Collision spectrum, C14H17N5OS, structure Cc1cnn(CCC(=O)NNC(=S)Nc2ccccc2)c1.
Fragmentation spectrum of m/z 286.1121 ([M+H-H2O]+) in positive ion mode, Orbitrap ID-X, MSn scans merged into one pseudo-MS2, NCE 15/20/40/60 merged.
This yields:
204.059/100 C10H10N3S+, 77.038/9 C6H5+, 136.021/8 C7H6NS+, 93.057/8 C6H7N+, 54.034/7 C3H4N+, 65.038/7, 109.010/7, 92.049/7 C6H6N+,
145.076/6, 95.049/6, 130.065/5, 43.029/5 CH3N2+, 117.044/5 C7H5N2+, 118.052/4 C7H6N2+, 69.045/4 C3H5N2+, 111.001/3 C4H3N2S+
